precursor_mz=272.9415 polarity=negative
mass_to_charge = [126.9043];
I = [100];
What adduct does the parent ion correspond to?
[M-H]-
Composition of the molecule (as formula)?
C9H7IO2
Known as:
4-iodocubane-1-carboxylic acid
Compound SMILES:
O=C(O)C12C3C4C1C1C2C3C41I
MS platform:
Orbitrap ID-X
Collision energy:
NCE 60
